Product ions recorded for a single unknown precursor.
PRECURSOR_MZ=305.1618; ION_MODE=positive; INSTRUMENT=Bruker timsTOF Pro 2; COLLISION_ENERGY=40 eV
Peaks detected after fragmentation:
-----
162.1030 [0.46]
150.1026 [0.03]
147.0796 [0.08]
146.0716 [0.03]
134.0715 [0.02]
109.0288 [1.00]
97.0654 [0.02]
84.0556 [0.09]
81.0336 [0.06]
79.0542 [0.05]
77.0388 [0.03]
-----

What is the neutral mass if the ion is [M+H]+? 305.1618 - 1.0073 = 304.1545 Da.
Note: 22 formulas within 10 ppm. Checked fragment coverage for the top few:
C13H25N2O4P -2.2 ppm, 96%
C15H20N4O3 +3.2 ppm, 100%
C9H21N8O2P +6.6 ppm, 98%
C10H18F2N8O -8.7 ppm, 98%
Formula C15H20N4O3 matches the most product ion signal (+3.2 ppm, 8 rings plus double bonds).
MS2 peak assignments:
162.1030 C9H12N3+, loss of C6H9NO3
109.0288 C6H5O2+, loss of C9H16N4O
84.0556 C3H6N3+, loss of C12H15NO3
81.0336 C5H5O+, loss of C10H16N4O2
79.0542 C6H7+, loss of C9H14N4O3
For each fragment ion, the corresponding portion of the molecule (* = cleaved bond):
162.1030 *CC1CC(c2nncn2C)CC1*
109.0288 *C(=O)c1coc(C)c1
84.0556 *c1nncn1C
81.0336 *c1coc(C)c1
The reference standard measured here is N-{[(1R,2R,4S)-2-hydroxy-4-(4-methyl-4H-1,2,4-triazol-3-yl)cyclopentyl]methyl}-5-methylfuran-3-carboxamide, C15H20N4O3, Cc1cc(C(=O)NCC2CC(c3nncn3C)CC2O)co1.
